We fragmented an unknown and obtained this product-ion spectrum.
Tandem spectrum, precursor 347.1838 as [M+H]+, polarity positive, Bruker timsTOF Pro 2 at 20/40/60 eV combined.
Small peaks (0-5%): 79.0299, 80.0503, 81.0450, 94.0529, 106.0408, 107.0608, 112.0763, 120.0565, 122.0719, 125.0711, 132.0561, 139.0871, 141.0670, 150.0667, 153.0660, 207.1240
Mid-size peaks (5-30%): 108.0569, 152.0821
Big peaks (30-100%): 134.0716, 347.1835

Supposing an [M+H]+ ion, M works out to 347.1838 - 1.0073 = 346.1765 Da.
A 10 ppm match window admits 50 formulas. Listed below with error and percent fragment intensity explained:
C13H23FN6O4 +0.1 ppm, 99%
C14H27N4O4P -1.4 ppm, 99%
C16H22N6O3 +3.4 ppm, 100%
C10H23N10O2P +6.4 ppm, 100%
C15H26N2O7 +7.3 ppm, 99%
C16H22N6O3 and C10H23N10O2P explain the fragments about equally well. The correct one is C16H22N6O3 (+3.4 ppm, RDBE 9).
Fragment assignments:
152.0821 C7H10N3O+, loss of C9H13N3O2
150.0667 C7H8N3O+, loss of C9H15N3O2
134.0716 C7H8N3+, loss of C9H15N3O3
120.0565 C6H6N3+, loss of C10H17N3O3
108.0569 C5H6N3+, loss of C11H17N3O3
107.0608 C6H7N2+, loss of C10H16N4O3
Q: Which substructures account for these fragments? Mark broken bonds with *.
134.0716 *CC(*)CNc1cccnn1
120.0565 *C(*)CNc1cccnn1
108.0569 *CNc1cccnn1
What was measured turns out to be c1ccnnc1NCC1CN(Cc2cc(=O)n(C)c(=O)n2C)CCO1, i.e. C16H22N6O3.
